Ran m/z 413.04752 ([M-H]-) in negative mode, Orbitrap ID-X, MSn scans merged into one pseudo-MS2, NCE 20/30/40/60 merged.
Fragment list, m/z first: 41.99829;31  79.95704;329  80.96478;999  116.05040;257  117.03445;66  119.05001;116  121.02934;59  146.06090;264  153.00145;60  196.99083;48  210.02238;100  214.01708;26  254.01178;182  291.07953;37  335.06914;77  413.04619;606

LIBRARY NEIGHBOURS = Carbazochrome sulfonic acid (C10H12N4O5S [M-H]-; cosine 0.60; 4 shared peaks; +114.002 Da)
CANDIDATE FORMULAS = C11H25Cl2N2O6PS (0.0 ppm), C16H18N2O7S2 (-1.8 ppm), C13H15F4N4O3PS (+2.3 ppm), C20H10N6O3S (+3.1 ppm); 142 CHNOPSFCl formulas within 5 ppm
FORMULA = C16H18N2O7S2
RDBE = 9
GROUPS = carboxylic acid; amide; lactam; sulfonic acid; thioether; benzene ring
SMILES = C1(C)(C)SC2C(NC(=O)C(c3ccccc3)S(=O)(=O)O)C(=O)N2C1C(=O)O
NAME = Sulbenicillin
